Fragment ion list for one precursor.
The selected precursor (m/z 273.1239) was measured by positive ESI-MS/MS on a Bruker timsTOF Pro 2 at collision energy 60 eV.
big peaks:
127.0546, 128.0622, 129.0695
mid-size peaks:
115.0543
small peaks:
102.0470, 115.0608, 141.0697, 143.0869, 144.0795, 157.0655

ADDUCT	[M+H]+
FORMULA	C15H16N2O3
SMILES	CNC(=O)CN1C(=O)CC2(CCc3ccccc32)C1=O
